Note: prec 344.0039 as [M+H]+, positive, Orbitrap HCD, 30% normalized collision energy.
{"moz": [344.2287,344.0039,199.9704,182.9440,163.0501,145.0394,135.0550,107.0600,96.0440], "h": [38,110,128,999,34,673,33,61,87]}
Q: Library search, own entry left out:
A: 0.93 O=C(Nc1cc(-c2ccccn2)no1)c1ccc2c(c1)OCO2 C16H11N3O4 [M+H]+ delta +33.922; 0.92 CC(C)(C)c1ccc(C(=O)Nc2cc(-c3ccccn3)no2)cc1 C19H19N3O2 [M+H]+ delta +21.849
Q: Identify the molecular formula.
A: C15H10BrN3O2
Q: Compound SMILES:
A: c1ccc(-c2cc(NC(=O)c3ccccc3Br)on2)nc1
Q: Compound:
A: 2-BROMO-N-[3-(PYRIDIN-2-YL)-1,2-OXAZOL-5-YL]BENZAMIDE
